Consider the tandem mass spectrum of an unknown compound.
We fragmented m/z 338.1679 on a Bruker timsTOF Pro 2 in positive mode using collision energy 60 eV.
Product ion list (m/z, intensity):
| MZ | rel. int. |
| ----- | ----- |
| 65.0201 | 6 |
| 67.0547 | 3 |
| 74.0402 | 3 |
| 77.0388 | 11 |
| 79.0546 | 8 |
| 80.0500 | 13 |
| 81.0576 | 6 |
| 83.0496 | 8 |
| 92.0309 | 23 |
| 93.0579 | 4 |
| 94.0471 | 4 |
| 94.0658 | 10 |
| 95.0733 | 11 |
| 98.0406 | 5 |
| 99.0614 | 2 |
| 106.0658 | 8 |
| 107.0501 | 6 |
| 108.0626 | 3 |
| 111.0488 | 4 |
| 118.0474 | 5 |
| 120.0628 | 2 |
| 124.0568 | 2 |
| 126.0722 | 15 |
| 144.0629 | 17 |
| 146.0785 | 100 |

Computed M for [M+H]+: 338.1679 - 1.0073 = 337.1606
Considering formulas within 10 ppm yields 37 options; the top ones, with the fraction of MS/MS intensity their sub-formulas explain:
C17H21F2N3O2 +1.3 ppm, 100%
C14H22F3N3O3 -2.1 ppm, 100%
C15H26F2NO3P -3.6 ppm, 100%
C10H18F3N9O +5.9 ppm, 100%
Coverage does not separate C17H21F2N3O2 from C14H22F3N3O3; the formula is C17H21F2N3O2 (+1.3 ppm, RDBE 8).
Annotated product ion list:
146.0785 C7H10F2N+, loss of C10H12N2O2
95.0733 C6H9N+, loss of C11H13F2N2O2
92.0309 C3H4F2N+, loss of C14H18N2O2
80.0500 C5H6N+, loss of C12H16F2N2O2
79.0546 C6H7+, loss of C11H15F2N3O2
77.0388 C6H5+, loss of C11H17F2N3O2; phenyl
65.0201 C2H3F2+, loss of C15H19N3O2
Taken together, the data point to 1-(2,2-difluoroethyl)-4-{[3-(3-methoxyphenyl)-1,2,4-oxadiazol-5-yl]methyl}piperidine (C17H21F2N3O2; COc1cccc(-c2noc(CC3CCN(CC(F)F)CC3)n2)c1).
